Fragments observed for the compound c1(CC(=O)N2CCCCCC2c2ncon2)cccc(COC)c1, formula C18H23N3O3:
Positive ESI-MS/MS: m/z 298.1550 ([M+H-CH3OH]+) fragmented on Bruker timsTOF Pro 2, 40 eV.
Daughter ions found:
strong (>30%): 96.081 98.097 105.070
medium (5-30%): 77.039 79.055 94.066 103.055 104.062 111.093 116.050 117.057 166.098
weak (<5%): 81.070 118.066 121.076 131.049
Ion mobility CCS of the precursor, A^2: 166.3
